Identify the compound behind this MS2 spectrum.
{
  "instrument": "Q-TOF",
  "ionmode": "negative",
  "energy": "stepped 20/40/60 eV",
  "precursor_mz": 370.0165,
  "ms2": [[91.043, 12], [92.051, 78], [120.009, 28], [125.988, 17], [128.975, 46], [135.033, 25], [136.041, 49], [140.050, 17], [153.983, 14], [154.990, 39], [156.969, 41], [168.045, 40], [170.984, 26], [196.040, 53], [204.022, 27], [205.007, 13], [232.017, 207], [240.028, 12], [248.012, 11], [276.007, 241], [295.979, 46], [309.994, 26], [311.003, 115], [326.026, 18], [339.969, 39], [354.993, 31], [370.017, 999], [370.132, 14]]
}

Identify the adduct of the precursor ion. [M-H]-. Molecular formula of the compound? C15H14ClNO6S. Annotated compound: 4-(4-chloro-2,5-dimethoxybenzenesulfonamido)benzoic acid. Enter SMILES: COc1cc(S(=O)(=O)Nc2ccc(C(=O)O)cc2)c(OC)cc1Cl.
